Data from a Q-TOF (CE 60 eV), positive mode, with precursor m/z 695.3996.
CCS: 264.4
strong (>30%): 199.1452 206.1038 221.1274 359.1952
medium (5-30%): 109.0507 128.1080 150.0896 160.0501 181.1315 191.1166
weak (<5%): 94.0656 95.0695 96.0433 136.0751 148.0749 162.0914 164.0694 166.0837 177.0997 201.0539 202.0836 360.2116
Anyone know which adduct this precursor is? [2M+Na]+
Candidate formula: C18H28N2O4
Best-matching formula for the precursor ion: C36H56N4NaO8+
Structure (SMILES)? COc1cc(C)ccc1OCC(=O)N(C)CC1CC(OC)CN1C
